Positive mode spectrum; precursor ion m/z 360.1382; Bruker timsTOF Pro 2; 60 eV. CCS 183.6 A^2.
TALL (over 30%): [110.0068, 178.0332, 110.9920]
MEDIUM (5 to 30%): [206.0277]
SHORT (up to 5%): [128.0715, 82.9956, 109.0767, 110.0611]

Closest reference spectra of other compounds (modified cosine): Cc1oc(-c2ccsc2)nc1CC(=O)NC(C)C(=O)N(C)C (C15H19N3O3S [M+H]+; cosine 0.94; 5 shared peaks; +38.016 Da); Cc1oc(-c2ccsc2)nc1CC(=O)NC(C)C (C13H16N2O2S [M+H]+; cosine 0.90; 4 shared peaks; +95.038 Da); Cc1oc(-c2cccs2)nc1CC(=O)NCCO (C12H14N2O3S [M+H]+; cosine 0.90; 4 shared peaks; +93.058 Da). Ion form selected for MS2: [M+H]+. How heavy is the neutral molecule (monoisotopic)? 359.1304. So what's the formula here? C18H21N3O3S. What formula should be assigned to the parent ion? C18H22N3O3S+. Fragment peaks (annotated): 206.0277 C10H8NO2S+, 178.0332 C9H8NOS+, 82.9956 C4H3S+. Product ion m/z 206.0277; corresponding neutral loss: C8H14N2O. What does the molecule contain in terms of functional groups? amide, thiophene. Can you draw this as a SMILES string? Cc1oc(-c2ccsc2)nc1CC(=O)N1CC(NC(=O)C2CCC2)C1.
